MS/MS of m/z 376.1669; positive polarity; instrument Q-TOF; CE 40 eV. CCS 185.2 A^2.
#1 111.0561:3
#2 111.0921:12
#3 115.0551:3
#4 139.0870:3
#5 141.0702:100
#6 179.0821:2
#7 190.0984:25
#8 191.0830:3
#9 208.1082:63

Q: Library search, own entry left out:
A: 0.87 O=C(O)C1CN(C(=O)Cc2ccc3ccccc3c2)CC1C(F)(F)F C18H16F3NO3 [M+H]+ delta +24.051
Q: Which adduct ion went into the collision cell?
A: [M+H]+
Q: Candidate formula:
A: C22H21N3O3
Q: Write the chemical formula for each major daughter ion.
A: 208.1082 C10H14N3O2+; 190.0984 C10H12N3O+; 141.0702 C11H9+
Q: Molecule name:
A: 1-[(3aR,6aS)-5-(1,2-oxazole-3-carbonyl)-octahydropyrrolo[3,4-c]pyrrol-2-yl]-2-(naphthalen-1-yl)ethan-1-one
Q: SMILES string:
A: c1cccc2c(CC(=O)N3CC4CN(C(=O)c5ccon5)CC4C3)cccc12
